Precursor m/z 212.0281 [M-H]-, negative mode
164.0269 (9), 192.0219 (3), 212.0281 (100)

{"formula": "C8H5F2N3O2", "precursor_ion": "C8H4F2N3O2-", "fragments": "192.0219 C8H3FN3O2-; 164.0269 C7H3FN3O-", "neutral_losses": "FH (hydrogen fluoride) to 192.0219", "smiles": "O=C(O)c1cnc2ccnn2c1C(F)F", "name": "7-(difluoromethyl)pyrazolo[1,5-a]pyrimidine-6-carboxylic acid", "instrument": "Orbitrap ID-X", "collision_energy": "NCE 20%"}
